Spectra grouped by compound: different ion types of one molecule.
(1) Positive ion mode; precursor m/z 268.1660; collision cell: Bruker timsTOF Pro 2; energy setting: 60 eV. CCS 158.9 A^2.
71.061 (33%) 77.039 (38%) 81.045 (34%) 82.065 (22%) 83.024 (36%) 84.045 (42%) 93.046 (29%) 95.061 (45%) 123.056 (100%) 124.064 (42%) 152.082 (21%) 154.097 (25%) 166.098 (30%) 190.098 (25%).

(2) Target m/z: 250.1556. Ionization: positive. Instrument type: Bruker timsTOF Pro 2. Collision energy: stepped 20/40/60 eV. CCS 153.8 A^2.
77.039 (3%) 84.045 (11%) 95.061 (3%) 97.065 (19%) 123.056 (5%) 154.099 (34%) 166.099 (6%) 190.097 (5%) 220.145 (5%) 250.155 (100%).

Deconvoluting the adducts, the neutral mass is 267.1587 from 268.1660 as [M+H]+, 267.1589 from 250.1556 as [M+H-H2O]+.
FORMULA	C13H21N3O3
FRAGMENTS	from the [M+H-H2O]+ precursor, 166.099 C8H12N3O+; 154.099 C7H12N3O+; 123.056 C6H7N2O+; 97.065 C6H9O+; 84.045 C4H6NO+
SMILES	COc1cc(C)nc(N(C)CC2(O)CCOCC2)n1
NAME	4-{[(4-methoxy-6-methylpyrimidin-2-yl)(methyl)amino]methyl}oxan-4-ol
